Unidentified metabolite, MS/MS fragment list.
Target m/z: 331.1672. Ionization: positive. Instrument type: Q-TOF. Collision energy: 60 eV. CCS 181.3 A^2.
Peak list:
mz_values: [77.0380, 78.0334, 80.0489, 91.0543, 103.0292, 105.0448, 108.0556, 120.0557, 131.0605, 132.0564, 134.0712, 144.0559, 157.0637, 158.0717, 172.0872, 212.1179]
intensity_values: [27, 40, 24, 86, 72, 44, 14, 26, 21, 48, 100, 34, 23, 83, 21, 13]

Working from [M+H]+: M = 331.1672 - 1.0073 = 330.1599 Da.
Candidates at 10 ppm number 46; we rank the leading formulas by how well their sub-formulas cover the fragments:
C16H19FN6O -1.6 ppm, 100%
C19H18N6 +1.9 ppm, 100%
C18H23ClN4 -3.6 ppm, 100%
C16H22N6S -8.3 ppm, 100%
C13H20F2N6O2 -5.0 ppm, 78%
Coverage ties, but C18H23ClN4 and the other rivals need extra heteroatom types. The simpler C19H18N6 is right (+1.9 ppm; RDBE 14).
So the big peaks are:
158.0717 C9H8N3+, loss of C10H11N3
134.0712 C7H8N3+, loss of C12H11N3
132.0564 C7H6N3+, loss of C12H13N3
105.0448 C6H5N2+, loss of C13H14N4
103.0292 C6H3N2+, loss of C13H16N4
91.0543 C7H7+, loss of C12H12N6; benzyl/tropylium
78.0334 C5H4N+, loss of C14H15N5
Suggested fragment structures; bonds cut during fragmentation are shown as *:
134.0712 *Cc1nnc2n1CC(*)CC2
132.0564 *C(*)Nc1ncccc1C#N
105.0448 *c1ncccc1C#N
103.0292 *c1ncccc1C#N
Record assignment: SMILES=N#Cc1cccnc1NC1CCc2nnc(Cc3ccccc3)n2C1; formula=C19H18N6
